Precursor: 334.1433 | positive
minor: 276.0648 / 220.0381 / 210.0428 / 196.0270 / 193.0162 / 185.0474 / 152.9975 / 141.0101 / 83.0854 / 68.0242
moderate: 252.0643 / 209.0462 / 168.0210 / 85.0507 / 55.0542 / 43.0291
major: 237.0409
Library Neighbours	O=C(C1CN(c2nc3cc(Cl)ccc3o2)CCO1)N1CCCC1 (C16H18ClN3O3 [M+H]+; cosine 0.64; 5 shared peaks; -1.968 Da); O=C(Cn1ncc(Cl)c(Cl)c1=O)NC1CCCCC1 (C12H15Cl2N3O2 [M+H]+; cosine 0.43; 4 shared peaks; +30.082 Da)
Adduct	[M+H]+
Candidate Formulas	C11H17F2N7O3 (-0.2 ppm), C16H20ClN5O (+1.2 ppm), C8H24ClN7O3S (+3.1 ppm), C16H22F3NOS (-4.2 ppm); 27 CHNOPSFCl formulas within 5 ppm
Formula	C16H20ClN5O
Smiles	c1(OC)ccc(Cl)cc1-c1nc(N)nc(NC2CCCCC2)n1
Instrument	Orbitrap ID-X
Collision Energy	NCE 60%
